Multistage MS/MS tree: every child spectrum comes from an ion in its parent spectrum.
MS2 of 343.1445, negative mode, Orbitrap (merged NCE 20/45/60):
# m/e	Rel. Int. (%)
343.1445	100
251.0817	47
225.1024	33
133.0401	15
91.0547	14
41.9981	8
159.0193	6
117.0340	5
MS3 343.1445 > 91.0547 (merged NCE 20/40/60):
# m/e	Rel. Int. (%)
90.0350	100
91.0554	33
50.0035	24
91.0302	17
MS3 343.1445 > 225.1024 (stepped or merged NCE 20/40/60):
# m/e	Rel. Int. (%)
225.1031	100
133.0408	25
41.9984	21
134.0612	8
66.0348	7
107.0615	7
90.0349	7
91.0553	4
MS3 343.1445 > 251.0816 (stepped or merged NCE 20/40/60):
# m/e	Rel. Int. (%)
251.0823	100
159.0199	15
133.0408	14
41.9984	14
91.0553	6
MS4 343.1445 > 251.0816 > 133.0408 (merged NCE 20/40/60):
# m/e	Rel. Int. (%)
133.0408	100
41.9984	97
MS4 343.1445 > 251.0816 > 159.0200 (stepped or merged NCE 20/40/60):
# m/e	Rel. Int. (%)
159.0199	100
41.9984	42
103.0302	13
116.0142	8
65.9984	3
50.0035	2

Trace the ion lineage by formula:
C22H19N2O2- -(C15H12N2O2)-> C7H7-
C22H19N2O2- -(C8H6O)-> C14H13N2O-
C22H19N2O2- -(C7H8)-> C15H11N2O2- -(C8H6O)-> C7H5N2O-
C22H19N2O2- -(C7H8)-> C15H11N2O2- -(C7H8)-> C8H3N2O2-
ADDUCT	[M-H]-
FORMULA	C22H20N2O2
SMILES	Cc1ccccc1C(=O)Nc1cccc(NC(=O)Cc2ccccc2)c1
